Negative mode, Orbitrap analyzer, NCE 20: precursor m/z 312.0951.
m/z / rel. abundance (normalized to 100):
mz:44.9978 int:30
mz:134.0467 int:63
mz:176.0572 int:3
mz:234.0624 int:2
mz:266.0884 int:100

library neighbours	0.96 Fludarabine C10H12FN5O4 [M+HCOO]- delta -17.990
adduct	[M+HCOO]-
formula	C10H13N5O4
diagnostic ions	134.0467 = deprotonated adenine
class	Nucleosides, nucleotides, and analogues / Purine nucleosides
groups	alcohol, imidazole, pyrimidine
smiles	Nc1ncnc2c1ncn2C1OC(CO)C(O)C1O
reported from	Crocus sativus, Ophiocordyceps sinensis, Panax ginseng, Isatis tinctoria and others
